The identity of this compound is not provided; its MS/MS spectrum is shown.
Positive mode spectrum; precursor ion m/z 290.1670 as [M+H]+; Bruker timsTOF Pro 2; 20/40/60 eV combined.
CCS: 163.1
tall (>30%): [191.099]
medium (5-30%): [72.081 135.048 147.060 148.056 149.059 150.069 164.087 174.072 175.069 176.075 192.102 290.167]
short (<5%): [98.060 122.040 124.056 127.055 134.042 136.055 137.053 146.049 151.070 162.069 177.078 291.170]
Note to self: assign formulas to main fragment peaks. 191.099 C11H12FN2+, 176.075 C10H9FN2+, 174.072 C11H9FN+, 164.087 C10H11FN+, 72.081 C4H10N+
What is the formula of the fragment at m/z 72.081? C4H10N+
Formula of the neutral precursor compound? C16H20FN3O
Index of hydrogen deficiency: 8
Identity: 5-fluoro-2-{[(2S)-3-methyl-1-oxo-1-(pyrrolidin-1-yl)butan-2-yl]amino}benzonitrile
Structure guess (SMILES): CC(C)C(Nc1ccc(F)cc1C#N)C(=O)N1CCCC1
